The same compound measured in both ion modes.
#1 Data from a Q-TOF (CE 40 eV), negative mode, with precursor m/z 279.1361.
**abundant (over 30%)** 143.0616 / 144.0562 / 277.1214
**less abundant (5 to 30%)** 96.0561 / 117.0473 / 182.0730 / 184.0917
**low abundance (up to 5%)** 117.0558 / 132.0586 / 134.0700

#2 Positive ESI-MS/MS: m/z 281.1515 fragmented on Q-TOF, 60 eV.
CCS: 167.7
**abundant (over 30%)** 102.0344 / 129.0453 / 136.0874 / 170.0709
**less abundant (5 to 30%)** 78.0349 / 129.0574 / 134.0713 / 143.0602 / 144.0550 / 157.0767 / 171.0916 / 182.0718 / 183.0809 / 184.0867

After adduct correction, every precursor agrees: 280.1434 from 279.1361 as [M-H]-; 280.1442 from 281.1515 as [M+H]+.
{"formula": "C15H16N6", "fragments": "from the [M-H]- precursor, 182.0730 C11H8N3-, 144.0562 C8H6N3-, 143.0616 C9H7N2-, 117.0473 C7H5N2-, 96.0561 C4H6N3-", "smiles": "Cc1nc2n(n1)CC(Nc1cnc3ccccc3n1)CC2"}
